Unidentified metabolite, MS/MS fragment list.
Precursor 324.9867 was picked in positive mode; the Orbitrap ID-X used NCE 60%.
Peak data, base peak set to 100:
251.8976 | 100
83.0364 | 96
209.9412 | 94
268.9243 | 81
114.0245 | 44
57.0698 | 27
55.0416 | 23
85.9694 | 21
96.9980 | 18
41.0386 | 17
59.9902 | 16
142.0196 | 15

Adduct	[M+H]+
Neutral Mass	323.9793
Precursor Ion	C9H14IN2OS+
Fragments	268.9243 C5H6IN2OS+, 251.8976 C5H3INOS+, 142.0196 C5H6N2OS+, 114.0245 C4H6N2S+, 57.0698 C4H9+, 41.0386 C3H5+
Neutral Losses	C4H8 (butene) to 268.9243
Diagnostic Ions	57.0698 = butyl cation
Formula	C9H13IN2OS
Rdbe	4
Groups	thioether; pyrimidine
Smiles	CCCCSc1nc(=O)c(I)c(C)[nH]1
Name	2-(butylsulfanyl)-5-iodo-6-methyl-4-pyrimidinol
